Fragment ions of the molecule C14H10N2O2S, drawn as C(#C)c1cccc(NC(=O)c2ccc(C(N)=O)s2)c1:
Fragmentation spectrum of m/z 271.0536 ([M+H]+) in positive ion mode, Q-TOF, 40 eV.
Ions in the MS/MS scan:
large (over 30%): 110.990, 153.996. medium (5 to 30%): 82.995. small (up to 5%): 101.039.
Ion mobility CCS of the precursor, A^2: 164.2
